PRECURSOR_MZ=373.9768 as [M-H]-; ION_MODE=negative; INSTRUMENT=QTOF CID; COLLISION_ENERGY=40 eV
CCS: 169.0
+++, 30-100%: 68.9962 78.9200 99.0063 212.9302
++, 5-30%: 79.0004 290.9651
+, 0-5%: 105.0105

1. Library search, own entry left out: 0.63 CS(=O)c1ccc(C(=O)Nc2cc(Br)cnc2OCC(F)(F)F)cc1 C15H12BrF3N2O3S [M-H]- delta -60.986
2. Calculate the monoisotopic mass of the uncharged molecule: 374.9830
3. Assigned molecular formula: C13H9BrF3N3O2
4. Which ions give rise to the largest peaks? 212.9302 C6H2BrN2O2-, 99.0063 C2H2F3O-, 79.0004 C2HF2O-, 78.9200 Br-, 68.9962 CF3-
5. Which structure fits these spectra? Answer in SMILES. O=C(Nc1cc(Br)cnc1OCC(F)(F)F)c1ccncc1
